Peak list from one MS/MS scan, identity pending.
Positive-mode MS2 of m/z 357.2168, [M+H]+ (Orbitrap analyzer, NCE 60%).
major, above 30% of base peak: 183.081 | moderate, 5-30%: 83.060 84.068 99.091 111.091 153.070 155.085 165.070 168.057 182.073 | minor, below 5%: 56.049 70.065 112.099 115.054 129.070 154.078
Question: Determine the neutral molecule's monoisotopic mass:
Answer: 356.2100
Question: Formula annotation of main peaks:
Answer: 183.081 C13H11O+; 168.057 C12H8O+; 165.070 C13H9+; 155.085 C12H11+; 153.070 C12H9+; 111.091 C6H11N2+; 99.091 C5H11N2+; 84.068 C4H8N2+
Question: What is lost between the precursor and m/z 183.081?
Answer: C8H18N2O2
Question: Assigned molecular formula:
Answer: C21H28N2O3
Question: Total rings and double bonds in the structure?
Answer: 9
Question: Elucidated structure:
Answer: OCCOCCN1CCN(Cc2cccc(Oc3ccccc3)c2)CC1
